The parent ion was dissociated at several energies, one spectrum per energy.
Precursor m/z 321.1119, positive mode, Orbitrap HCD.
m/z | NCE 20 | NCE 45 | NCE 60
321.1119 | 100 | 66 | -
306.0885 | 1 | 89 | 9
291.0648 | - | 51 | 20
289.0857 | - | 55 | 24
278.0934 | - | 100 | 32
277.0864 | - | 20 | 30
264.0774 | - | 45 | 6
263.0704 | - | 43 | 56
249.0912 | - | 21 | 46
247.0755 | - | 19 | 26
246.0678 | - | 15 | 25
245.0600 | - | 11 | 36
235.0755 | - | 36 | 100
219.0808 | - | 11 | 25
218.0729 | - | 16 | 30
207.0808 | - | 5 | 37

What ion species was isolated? [M+H-H2O]+
MS2 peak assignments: 306.0885 C19H14O4+; 291.0648 C18H11O4+; 289.0857 C19H13O3+; 278.0934 C18H14O3+; 277.0864 C18H13O3+; 264.0774 C17H12O3+; 263.0704 C17H11O3+; 249.0912 C17H13O2+
Formula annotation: C20H18O5
Translate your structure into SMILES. COc1ccc2oc(C(O)c3c(C)oc4ccc(OC)cc34)cc2c1
